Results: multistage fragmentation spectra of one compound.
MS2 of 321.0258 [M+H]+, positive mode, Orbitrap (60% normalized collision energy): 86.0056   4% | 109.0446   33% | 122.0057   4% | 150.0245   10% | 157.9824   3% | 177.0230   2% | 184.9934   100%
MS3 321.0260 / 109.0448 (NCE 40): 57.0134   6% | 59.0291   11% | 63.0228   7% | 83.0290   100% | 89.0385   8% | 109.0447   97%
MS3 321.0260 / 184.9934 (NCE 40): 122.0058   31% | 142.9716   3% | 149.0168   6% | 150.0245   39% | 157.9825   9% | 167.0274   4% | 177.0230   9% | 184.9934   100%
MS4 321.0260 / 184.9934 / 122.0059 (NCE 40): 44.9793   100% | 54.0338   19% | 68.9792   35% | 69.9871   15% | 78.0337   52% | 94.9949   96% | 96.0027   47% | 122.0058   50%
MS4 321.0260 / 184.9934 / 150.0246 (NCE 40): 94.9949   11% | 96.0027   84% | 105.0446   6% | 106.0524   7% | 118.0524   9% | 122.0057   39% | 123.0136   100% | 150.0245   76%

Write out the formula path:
C15H11ClFN2OS+, minus C8H5ClN2OS gives C7H6F+
C15H11ClFN2OS+, minus C8H5FO gives C7H6ClN2S+, minus Cl gives C7H6N2S+
MolecularFormula: C15H10ClFN2OS. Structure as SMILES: O=C(Cc1ccc(F)cc1)Nc1nc2c(Cl)cccc2s1.
